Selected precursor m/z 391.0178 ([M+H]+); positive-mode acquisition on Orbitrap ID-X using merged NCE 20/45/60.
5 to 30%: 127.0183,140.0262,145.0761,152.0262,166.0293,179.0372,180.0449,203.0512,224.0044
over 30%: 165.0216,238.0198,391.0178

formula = C17H12Cl2N4OS
groups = lactam; aniline nitrogen; benzene ring; aryl chloride
smiles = O=C1CN2NC(=S)N(c3ccc(Cl)cc3)C2=CN1c1ccc(Cl)cc1
